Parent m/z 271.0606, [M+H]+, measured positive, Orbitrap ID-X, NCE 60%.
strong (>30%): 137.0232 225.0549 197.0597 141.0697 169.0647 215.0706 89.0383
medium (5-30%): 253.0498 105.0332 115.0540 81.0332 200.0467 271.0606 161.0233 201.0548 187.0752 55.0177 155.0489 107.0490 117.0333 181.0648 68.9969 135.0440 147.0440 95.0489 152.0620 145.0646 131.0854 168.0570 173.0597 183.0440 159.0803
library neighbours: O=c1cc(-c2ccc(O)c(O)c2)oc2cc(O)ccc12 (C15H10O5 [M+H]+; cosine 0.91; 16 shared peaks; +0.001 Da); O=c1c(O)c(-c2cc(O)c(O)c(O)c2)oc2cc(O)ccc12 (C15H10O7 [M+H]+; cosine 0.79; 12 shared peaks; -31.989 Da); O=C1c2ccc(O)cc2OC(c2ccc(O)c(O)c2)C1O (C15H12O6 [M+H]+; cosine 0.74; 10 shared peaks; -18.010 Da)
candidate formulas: C8H10N6O3S (-0.7 ppm), C15H10O5 (+1.9 ppm), C12H11FO6 (-2.4 ppm), C8H8ClFN8 (-4.2 ppm); 17 CHNOPSFCl formulas within 5 ppm
formula: C15H10O5
class: Phenylpropanoids and polyketides / Isoflavonoids
np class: Shikimates and Phenylpropanoids > Isoflavonoids
name: 3',4',7-Trihydroxyisoflavone
smiles: O=c1c(-c2ccc(O)c(O)c2)coc2cc(O)ccc12
main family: Fabaceae
